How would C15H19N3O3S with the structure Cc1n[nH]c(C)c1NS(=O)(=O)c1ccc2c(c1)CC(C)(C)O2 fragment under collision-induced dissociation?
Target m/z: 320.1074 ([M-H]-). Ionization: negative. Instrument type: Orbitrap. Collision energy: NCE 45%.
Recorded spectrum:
strong (>30%): 211.044 [C10H11O3S-]
medium (5-30%): 320.108 [C15H18N3O3S-] 147.082 [C10H11O-] 63.963 [O2S-]
weak (<5%): 226.055 [C10H12NO3S-]
